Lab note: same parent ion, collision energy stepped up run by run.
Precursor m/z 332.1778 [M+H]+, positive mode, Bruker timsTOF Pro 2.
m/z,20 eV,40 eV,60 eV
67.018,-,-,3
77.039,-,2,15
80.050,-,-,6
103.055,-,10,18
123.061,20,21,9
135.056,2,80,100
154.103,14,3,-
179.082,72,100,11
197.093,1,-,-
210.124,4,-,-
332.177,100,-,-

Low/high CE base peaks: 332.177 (C18H23FN3O2+) / 135.056 (C7H7N2O+).
Question: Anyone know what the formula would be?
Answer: C18H22FN3O2
Question: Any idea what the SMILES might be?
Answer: CC1Cc2c(C(=O)N(C)CCc3ccc(F)cc3)n[nH]c2C(C)O1
